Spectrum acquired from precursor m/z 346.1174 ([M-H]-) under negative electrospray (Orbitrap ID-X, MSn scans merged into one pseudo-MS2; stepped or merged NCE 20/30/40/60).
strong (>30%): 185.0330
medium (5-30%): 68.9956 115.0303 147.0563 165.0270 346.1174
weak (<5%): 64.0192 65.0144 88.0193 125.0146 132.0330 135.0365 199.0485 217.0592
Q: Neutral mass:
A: 347.1245
Q: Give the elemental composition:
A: C18H16F3N3O
Q: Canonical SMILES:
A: Cc1cc(C)cc(NC(=O)Cn2c(C(F)(F)F)nc3ccccc32)c1
Q: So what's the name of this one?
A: N-(3,5-dimethylphenyl)-2-[2-(trifluoromethyl)-1H-benzimidazol-1-yl]acetamide
